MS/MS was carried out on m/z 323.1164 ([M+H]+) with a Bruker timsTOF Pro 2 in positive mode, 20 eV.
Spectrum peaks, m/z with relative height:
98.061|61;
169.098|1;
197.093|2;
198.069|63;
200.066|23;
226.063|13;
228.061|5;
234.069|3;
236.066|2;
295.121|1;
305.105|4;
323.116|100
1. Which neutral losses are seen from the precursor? H2O (water) to 305.105
2. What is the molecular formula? C16H19ClN2O3
3. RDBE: 8
4. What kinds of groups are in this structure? amide, lactam, benzene ring, morpholine, aryl chloride
5. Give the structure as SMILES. O=C1CCCC(C(=O)N2CCOC(c3cccc(Cl)c3)C2)N1
